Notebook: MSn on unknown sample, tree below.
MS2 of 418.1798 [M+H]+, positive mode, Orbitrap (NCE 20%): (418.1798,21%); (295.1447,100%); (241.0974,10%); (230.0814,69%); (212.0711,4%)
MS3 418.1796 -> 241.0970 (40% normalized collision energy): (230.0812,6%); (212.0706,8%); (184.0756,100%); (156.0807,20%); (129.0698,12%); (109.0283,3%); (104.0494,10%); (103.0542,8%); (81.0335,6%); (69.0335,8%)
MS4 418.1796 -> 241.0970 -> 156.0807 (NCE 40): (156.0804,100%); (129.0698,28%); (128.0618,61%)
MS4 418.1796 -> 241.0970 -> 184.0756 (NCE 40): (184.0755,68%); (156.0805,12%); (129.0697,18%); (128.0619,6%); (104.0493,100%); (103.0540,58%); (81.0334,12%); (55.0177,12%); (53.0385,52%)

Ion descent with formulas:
C21H28N3O4S+ -(C7H15NO2S)-> C14H13N2O2+ -(C3H3NO2)-> C11H10N+
C21H28N3O4S+ -(C7H15NO2S)-> C14H13N2O2+ -(C2H3NO)-> C12H10NO+
Q: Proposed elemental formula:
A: C21H27N3O4S
Q: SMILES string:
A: CCS(=O)(=O)N(C)C1CCN(C(=O)c2nc(-c3ccccc3)oc2C2CC2)CC1
